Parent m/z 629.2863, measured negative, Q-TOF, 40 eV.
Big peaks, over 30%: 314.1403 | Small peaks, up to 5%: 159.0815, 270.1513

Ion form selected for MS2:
[2M-H]-
What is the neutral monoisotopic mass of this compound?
315.1471
What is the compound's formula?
C18H21NO4
Which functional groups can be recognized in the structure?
carboxylic acid, amide, benzene ring, piperidine, furan
SMILES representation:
CC(C)c1ccc2occ(C(=O)N3CCC(C(=O)O)CC3)c2c1
